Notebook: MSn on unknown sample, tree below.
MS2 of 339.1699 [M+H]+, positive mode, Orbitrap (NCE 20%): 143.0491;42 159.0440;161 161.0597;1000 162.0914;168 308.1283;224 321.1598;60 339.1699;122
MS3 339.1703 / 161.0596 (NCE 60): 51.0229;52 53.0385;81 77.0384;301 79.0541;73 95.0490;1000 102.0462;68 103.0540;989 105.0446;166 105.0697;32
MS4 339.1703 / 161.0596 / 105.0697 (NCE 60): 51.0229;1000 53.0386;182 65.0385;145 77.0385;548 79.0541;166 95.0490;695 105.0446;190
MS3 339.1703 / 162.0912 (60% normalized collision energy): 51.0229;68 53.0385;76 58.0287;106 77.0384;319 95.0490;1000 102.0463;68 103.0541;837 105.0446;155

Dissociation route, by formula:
C20H23N2O3+, minus C10H14N2O gives C10H9O2+, minus C2O2 gives C8H9+
C20H23N2O3+, minus C10H11NO2 gives C10H12NO+
FORMULA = C20H22N2O3
SMILES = C1COCc2cccc(C(=O)NCCc3cccc(C(=O)NC)c3)c21
